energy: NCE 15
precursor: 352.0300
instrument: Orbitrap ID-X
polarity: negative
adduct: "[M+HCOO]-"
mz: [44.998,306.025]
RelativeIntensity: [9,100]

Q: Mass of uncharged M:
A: 307.0320
Q: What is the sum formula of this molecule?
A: C13H14BrN3O
Q: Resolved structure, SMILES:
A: O=C(NCCCn1ccnc1)c1cccc(Br)c1
